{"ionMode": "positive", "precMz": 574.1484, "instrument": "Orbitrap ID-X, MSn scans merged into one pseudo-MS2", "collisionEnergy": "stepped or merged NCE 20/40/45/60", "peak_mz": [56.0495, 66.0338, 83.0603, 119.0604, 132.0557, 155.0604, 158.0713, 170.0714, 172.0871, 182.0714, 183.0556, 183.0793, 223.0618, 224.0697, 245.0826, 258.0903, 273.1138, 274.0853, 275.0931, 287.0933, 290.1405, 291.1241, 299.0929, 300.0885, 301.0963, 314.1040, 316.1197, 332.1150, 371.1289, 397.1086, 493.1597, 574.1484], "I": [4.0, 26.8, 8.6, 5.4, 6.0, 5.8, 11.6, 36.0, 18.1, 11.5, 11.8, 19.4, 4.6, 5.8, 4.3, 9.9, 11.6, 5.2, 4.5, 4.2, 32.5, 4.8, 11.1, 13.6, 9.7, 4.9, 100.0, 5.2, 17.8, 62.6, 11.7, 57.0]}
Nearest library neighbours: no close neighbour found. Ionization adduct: [M+H]+. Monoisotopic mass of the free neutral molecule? 573.1406. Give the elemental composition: C25H22F3N7O4S. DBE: 17. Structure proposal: CN(c1ccc(NC(=O)Nc2ccc(OC(F)(F)F)cc2)cc1)c1ccnc(Nc2cccc(S(N)(=O)=O)c2)n1.
